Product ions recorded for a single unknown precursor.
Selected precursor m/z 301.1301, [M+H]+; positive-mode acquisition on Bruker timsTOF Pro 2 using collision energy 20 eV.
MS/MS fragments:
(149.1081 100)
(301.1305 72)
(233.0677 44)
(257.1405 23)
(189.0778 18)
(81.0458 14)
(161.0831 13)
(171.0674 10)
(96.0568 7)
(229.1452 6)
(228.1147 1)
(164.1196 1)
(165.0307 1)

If [M+H]+ is correct, the neutral compound is 301.1301 - 1.0073 = 300.1228 Da.
Formula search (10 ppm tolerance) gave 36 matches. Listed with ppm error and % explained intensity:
C7H18ClFN8O2 +1.0 ppm, 93%
C15H16N4O3 +1.9 ppm, 94%
C9H17N8O2P +5.4 ppm, 93%
Parsimony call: C15H16N4O3 (+1.9 ppm, RDBE 10) beats C9H17N8O2P, which covers the fragments equally but needs more heteroatom kinds.
Reading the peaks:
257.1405 C14H17N4O+, loss of CO2
233.0677 C10H9N4O3+, loss of C5H8
189.0778 C9H9N4O+, loss of C6H8O2
171.0674 C9H7N4+, loss of C6H10O3
161.0831 C8H9N4+, loss of C7H8O3
149.1081 C9H13N2+, loss of C6H4N2O3
81.0458 C4H5N2+, loss of C11H12N2O3
Q: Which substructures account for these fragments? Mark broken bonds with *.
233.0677 *n1ccc(Cn2nc(-c3ccco3)oc2=O)n1
149.1081 *Cc1ccn(C2CCCC2)n1
81.0458 *Cc1ccn(*)n1
Spectrum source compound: O=c1oc(-c2ccco2)nn1Cc1ccn(C2CCCC2)n1, C15H16N4O3.
